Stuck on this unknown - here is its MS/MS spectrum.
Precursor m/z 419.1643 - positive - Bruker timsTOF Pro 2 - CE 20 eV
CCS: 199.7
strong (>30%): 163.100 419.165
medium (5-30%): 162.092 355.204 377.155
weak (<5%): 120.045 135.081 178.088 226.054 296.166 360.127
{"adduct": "[M+H]+", "neutral_mass": "418.1562", "precursor_ion": "C21H27N2O5S+", "fragments": "377.155 C19H25N2O4S+, 163.100 C10H13NO+, 162.092 C10H12NO+", "neutral_losses": "C2H2O (ketene) to 377.155", "formula": "C21H26N2O5S", "rdbe": "10", "groups": "amide, methoxy, aniline nitrogen, sulfonamide, benzene ring", "smiles": "COc1ccc(CCNC(C)=O)cc1S(=O)(=O)N1CC(C)(C)Oc2ccccc21"}
